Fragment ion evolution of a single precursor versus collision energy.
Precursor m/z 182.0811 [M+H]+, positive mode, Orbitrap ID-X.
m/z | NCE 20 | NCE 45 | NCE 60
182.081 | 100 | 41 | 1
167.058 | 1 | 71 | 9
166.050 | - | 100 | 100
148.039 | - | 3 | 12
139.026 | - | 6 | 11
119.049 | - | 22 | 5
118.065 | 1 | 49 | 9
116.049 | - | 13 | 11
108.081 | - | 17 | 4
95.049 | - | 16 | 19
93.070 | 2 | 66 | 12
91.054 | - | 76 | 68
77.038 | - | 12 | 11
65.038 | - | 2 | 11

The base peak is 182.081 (C9H12NO3+) when the collision energy is low and 166.050 (C8H8NO3+) when it is high.
Formula	C9H11NO3
Smiles	c1c(C(=O)O)cc(=O)[nH]c1C(C)C
